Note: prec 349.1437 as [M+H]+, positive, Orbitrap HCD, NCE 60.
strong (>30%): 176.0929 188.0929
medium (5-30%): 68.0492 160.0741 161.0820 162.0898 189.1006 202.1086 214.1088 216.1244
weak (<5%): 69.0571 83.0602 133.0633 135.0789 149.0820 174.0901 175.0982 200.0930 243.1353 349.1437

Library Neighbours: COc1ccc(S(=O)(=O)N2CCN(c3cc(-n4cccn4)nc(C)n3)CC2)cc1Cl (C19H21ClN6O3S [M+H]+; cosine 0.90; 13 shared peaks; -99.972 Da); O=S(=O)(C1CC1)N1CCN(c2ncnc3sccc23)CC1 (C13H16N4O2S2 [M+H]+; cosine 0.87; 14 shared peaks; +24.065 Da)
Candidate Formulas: C15H20N6O2S (-1.2 ppm), C19H21FO5 (-2.5 ppm), C14H24N2O6S (+2.6 ppm), C10H23F2N4O5P (-2.8 ppm); 38 CHNOPSFCl formulas within 5 ppm
Formula: C15H20N6O2S
Fragments: 216.1244 C11H14N5+; 214.1088 C11H12N5+; 202.1086 C10H12N5+; 189.1006 C9H11N5+; 188.0929 C9H10N5+; 176.0929 C8H10N5+; 161.0820 C8H9N4+; 68.0492 C4H6N+
Groups: sulfonamide, piperazine, pyrazole, pyrimidine
Smiles: O=S(=O)(C1CC1)N1CCN(c2cc(-n3cc(C)cn3)ncn2)CC1
